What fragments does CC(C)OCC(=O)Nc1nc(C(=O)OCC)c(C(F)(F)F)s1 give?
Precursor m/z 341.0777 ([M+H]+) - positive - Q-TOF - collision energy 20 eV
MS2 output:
- 194.9840/12 C5H2F3N2OS+
- 252.9898/100 C7H4F3N2O3S+
- 254.9865/6
- 281.0211/19 C9H8F3N2O3S+
- 295.0363/40 C10H10F3N2O3S+
- 299.0315/90 C9H10F3N2O4S+
- 301.0281/6
- 341.0779/20 C12H16F3N2O4S+
